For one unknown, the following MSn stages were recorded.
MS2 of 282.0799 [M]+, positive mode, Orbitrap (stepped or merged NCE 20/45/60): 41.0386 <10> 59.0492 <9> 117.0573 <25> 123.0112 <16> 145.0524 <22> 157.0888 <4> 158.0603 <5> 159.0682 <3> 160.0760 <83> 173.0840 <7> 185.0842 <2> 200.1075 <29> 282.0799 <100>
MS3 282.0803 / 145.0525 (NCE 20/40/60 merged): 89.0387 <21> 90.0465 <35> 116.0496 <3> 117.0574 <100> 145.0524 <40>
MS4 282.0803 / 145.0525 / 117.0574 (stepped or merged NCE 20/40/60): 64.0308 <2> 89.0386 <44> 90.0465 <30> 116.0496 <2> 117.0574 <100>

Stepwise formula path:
C13H16NO4S+, minus C4H9O3S gives C9H7NO+, minus CO gives C8H7N+
- Formula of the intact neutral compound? C13H16NO4S+
- Structure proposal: O(C)c1ccc2c(ccc[n+]2CCCS(=O)(=O)O)c1
